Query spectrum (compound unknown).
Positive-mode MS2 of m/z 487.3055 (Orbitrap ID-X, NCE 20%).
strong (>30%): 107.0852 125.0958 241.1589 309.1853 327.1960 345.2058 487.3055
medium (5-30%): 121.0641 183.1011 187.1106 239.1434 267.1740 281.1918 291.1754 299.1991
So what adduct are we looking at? [M+H]+. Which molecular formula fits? C29H42O6. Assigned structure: CC12CCC(=O)C=C1CCC1C2C(O)CC2(C)C1CCC2(O)C(=O)COC(=O)CCC1CCCC1. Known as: Hydrocortisone cypionate.
